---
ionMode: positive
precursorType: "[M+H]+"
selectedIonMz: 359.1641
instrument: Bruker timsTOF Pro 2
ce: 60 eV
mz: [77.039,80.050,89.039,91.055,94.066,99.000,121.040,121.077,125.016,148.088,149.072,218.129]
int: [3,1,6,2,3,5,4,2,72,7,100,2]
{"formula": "C19H23ClN4O", "name": "3-{4-[(2-chlorophenyl)methyl]piperazine-1-carbonyl}-4,5,6,7-tetrahydro-2H-indazole", "smiles": "O=C(c1[nH]nc2c1CCCC2)N1CCN(Cc2ccccc2Cl)CC1"}
